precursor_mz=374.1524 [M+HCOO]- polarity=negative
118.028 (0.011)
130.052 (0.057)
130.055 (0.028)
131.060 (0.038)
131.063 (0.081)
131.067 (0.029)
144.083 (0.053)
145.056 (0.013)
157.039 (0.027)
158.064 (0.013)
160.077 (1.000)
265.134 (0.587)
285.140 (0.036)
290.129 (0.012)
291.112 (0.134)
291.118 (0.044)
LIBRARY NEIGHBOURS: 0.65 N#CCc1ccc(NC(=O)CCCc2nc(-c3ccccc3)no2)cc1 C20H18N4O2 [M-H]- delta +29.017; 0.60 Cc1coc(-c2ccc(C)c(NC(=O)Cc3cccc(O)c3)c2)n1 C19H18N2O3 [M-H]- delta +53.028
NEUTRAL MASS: 329.1540
FORMULA: C18H20FN3O2
PRECURSOR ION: C19H21FN3O4-
SMILES: CC(C)(C(=O)NCc1cccc(NC(N)=O)c1)c1ccccc1F
INSTRUMENT: Bruker timsTOF Pro 2
COLLISION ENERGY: 40 eV
CCS: 185.1
